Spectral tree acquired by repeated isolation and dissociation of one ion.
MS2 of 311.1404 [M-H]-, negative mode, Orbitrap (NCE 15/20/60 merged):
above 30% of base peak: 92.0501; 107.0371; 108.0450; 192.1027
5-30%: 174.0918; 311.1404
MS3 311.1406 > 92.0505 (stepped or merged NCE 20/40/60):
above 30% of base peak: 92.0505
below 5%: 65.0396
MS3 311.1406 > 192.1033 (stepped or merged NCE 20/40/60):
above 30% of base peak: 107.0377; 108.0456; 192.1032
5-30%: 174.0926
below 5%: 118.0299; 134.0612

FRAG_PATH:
C18H19N2O3- -(C12H13NO3)-> C6H6N-
C18H19N2O3- -(C7H5NO)-> C11H14NO2-
formula: C18H20N2O3
smiles: C1COC(COc2ccccc2NC(=O)Nc2ccccc2)C1
